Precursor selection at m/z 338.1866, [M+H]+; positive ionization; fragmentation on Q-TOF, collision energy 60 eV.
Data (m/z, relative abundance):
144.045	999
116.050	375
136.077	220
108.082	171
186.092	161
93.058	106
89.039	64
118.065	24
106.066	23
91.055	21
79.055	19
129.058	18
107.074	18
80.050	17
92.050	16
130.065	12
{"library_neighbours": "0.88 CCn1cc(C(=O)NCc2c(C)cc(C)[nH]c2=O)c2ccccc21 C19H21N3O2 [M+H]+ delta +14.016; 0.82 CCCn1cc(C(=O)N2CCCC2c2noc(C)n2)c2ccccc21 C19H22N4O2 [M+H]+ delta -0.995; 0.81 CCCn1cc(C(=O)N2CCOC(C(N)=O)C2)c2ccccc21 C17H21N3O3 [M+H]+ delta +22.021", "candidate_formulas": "C20H23N3O2 (+0.9 ppm), C18H28NO3P (-4.0 ppm), C15H29FNO4P (-7.4 ppm), C18H22F3N3 (+8.1 ppm); 30 CHNOPSFCl formulas within 10 ppm", "formula": "C20H23N3O2", "fragments": "144.045 C9H6NO+, 136.077 C8H10NO+, 116.050 C8H6N+", "groups": "amide, benzene ring, pyridine, indole", "smiles": "CCCn1cc(C(=O)NCc2c(C)cc(C)[nH]c2=O)c2ccccc21"}
